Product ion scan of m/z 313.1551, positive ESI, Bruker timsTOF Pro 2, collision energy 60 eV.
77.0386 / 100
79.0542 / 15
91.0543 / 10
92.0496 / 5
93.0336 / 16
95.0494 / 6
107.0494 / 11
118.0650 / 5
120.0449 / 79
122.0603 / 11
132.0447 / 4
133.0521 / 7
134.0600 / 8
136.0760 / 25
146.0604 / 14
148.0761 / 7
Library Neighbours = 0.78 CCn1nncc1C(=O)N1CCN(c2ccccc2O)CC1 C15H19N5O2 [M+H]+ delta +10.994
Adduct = [M+H]+
Neutral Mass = 312.1474
Candidate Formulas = C18H20N2O3 (+1.4 ppm), C11H17FN8O2 (+6.3 ppm), C12H25ClN2O5 (+8.4 ppm); 37 CHNOPSFCl formulas within 10 ppm
Formula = C18H20N2O3
Precursor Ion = C18H21N2O3+
Fragments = 146.0604 C9H8NO+, 136.0760 C8H10NO+, 122.0603 C7H8NO+, 120.0449 C7H6NO+, 107.0494 C7H7O+, 93.0336 C6H5O+, 79.0542 C6H7+, 77.0386 C6H5+
Rdbe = 10
Groups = amide; phenol; aniline nitrogen; benzene ring; piperazine
Smiles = O=C(COc1ccccc1)N1CCN(c2ccccc2O)CC1
